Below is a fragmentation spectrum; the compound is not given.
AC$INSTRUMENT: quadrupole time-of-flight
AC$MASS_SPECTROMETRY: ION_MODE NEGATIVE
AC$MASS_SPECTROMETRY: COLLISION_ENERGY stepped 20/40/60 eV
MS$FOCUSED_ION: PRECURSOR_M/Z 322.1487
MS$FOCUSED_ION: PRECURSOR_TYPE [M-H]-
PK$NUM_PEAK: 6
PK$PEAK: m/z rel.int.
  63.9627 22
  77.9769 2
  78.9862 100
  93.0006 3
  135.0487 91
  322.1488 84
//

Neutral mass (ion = [M-H]-): 322.1487 + 1.0073 = 323.1560 Da.
Taking C17H25NO3S from the 28 candidates at 10 ppm (+1.4 ppm error, RDBE 6).
Main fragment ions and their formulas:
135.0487 C5H11O2S-, loss of C12H13NO
93.0006 C2H5O2S-, loss of C15H19NO
78.9862 CH3O2S-, loss of C16H21NO
63.9627 O2S-, loss of C17H24NO
So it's CC(C)CS(=O)(=O)CC(=O)NC1CCCCc2ccccc21, which fits C17H25NO3S.
